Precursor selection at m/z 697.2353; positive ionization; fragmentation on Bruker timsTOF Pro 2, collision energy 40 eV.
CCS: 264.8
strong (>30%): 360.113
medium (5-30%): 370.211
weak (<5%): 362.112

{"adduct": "[2M+Na]+", "formula": "C19H16FN3O2", "rdbe": "13"}
